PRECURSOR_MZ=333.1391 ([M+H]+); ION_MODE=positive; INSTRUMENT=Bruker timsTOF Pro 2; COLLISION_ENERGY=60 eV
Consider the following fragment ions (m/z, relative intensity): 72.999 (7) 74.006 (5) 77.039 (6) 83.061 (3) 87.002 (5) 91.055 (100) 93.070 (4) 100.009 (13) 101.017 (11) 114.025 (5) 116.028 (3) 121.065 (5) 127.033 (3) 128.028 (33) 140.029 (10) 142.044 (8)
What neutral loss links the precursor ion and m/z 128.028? C12H15NO2. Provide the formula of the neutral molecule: C16H20N4O2S. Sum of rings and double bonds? 9. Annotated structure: C(=O)(COc1ccccc1C)N1CCN(c2nc(C)ns2)CC1.
